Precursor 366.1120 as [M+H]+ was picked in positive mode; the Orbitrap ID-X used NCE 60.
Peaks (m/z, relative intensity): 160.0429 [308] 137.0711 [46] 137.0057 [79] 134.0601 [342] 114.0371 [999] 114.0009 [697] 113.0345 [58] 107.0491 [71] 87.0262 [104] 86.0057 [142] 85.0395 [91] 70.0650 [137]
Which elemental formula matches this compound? C16H19N3O5S
Ontology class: Beta lactams
Classification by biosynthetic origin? Amino acids and Peptides / β-lactams / Penicillins
Notes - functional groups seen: carboxylic acid; amide; lactam; phenol; primary amine; thioether; benzene ring
Molecule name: amoxicillin
Can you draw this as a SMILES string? CC1(C)SC2C(NC(=O)C(N)c3ccc(O)cc3)C(=O)N2C1C(=O)O
Which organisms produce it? Podophyllum peltatum, Arundo donax
